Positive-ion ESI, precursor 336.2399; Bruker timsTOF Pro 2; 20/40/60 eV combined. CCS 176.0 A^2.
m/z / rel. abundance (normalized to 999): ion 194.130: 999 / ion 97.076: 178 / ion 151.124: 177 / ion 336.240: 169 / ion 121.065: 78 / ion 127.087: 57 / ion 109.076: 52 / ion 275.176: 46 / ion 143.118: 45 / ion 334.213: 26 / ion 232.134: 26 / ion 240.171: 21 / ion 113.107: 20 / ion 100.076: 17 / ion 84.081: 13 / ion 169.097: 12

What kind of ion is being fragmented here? [M+H]+. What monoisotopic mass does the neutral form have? 335.2321. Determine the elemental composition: C17H29N5O2. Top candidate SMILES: CC(=O)N1CCCN(C(=O)NCC(C)Cn2nc(C)cc2C)CC1.
